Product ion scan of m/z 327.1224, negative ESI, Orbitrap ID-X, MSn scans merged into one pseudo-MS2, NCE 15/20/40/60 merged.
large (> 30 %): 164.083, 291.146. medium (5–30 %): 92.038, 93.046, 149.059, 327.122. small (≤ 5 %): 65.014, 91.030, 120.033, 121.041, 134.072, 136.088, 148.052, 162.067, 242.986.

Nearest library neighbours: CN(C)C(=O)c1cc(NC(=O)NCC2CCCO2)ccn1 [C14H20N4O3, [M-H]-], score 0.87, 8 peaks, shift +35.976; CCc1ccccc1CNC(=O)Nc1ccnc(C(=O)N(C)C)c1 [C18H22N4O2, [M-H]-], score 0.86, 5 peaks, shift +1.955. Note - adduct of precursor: [M+Cl]-. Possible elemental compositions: C14H28O2S2 (-0.3 ppm), C8H21N8O2P (+1.7 ppm), C14H20N4O3 (-1.9 ppm), C9H20F4N4O2 (+2.6 ppm); 8 CHNOPSFCl formulas within 5 ppm. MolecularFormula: C14H20N4O3. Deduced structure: CN(C)C(=O)c1cc(NC(=O)NC2(C)CCOC2)ccn1. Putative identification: N,N-dimethyl-4-{[(3-methyloxolan-3-yl)carbamoyl]amino}pyridine-2-carboxamide.
